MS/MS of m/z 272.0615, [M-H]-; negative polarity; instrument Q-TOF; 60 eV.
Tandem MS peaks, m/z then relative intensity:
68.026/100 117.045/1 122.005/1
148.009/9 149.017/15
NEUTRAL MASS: 273.0684
FORMULA: C12H11N5OS
FRAGMENTS: 149.017 C7H5N2S-; 148.009 C7H4N2S-; 68.026 C2H2N3-
SMILES: O=C(CCn1cncn1)Nc1nc2ccccc2s1
